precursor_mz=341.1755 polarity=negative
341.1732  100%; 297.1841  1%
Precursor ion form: [M-H]-
Possible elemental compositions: C21H26O4 (-1.0 ppm), C12H28FN4O4P (-1.3 ppm), C15H27N4O3P (+2.0 ppm), C15H32Cl2N2O2 (-3.8 ppm); 23 CHNOPSFCl formulas within 5 ppm
Predicted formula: C21H26O4
Rings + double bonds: 9
Biosynthetic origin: Polyketides; Phloroglucinols
Any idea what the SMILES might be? O=C(CCCCCCCCc1ccccc1)c1c(O)cc(O)cc1O
Molecule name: 9-phenyl-1-(2,4,6-trihydroxyphenyl)nonan-1-one
Instrument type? Orbitrap ID-X
Which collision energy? NCE 20
